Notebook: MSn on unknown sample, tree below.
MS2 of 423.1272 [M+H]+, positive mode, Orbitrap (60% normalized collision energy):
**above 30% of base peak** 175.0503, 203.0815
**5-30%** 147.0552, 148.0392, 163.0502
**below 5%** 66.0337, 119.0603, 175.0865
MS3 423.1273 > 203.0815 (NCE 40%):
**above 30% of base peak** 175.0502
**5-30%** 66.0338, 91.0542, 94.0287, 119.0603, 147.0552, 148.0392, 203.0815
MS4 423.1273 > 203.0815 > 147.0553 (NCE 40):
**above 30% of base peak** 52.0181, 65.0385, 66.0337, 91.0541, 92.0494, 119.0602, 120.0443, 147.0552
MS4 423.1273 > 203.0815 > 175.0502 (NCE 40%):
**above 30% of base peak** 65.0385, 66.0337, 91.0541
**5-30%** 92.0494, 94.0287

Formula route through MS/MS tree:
C19H18F3N4O4+ -(C8H7F3N2O2)-> C11H11N2O2+ -(C3H4O)-> C8H7N2O+
C19H18F3N4O4+ -(C8H7F3N2O2)-> C11H11N2O2+ -(C2H4)-> C9H7N2O2+
{"formula": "C19H17F3N4O4", "smiles": "O=C(NCCCn1nc(-c2ccco2)ccc1=O)Nc1ccc(OC(F)(F)F)cc1"}
